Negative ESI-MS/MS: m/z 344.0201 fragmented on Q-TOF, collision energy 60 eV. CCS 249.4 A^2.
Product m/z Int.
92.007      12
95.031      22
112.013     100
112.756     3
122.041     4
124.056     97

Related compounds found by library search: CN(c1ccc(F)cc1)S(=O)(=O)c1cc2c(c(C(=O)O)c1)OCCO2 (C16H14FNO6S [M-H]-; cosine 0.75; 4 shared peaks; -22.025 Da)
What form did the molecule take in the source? [M-H]-
neutral_monoisotopic_mass: 345.0283
Formula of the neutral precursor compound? C14H10F3NO4S
Identify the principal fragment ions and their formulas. 124.056 C7H7FN-; 122.041 C7H5FN-; 112.013 C6H2F2-; 95.031 C6H4F-; 92.007 C6HF-
Structural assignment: CN(c1ccc(F)cc1)S(=O)(=O)c1cc(C(=O)O)c(F)cc1F
